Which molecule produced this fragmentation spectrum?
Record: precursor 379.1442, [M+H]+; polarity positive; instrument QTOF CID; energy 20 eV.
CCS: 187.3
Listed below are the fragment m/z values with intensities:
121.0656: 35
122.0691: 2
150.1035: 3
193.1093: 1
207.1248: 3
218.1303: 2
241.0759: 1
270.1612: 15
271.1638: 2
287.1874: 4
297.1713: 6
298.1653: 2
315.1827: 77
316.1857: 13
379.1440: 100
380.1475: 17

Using [M+H]+, the arithmetic 379.1442 - 1.0073 gives 378.1369 Da for M.
A 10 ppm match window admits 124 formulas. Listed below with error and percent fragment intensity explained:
C10H22N10O2S2 +0.2 ppm, 81%
C14H23FN4O5S -1.0 ppm, 84%
C13H29F2N2O2PS2 -1.8 ppm, 64%
C17H22N4O4S +2.0 ppm, 84%
C15H27N2O5PS -2.4 ppm, 84%
Tie-break: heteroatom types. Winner C17H22N4O4S (+2.0 ppm, RDBE 9); runner-up C14H23FN4O5S needs more element kinds.
Major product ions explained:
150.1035 C8H12N3+, loss of C9H11NO4S
121.0656 C8H9O+, loss of C9H14N4O3S
The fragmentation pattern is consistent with Cn1nccc1N1CCCC(NS(=O)(=O)Cc2cccc(OC)c2)C1=O, formula C17H22N4O4S.
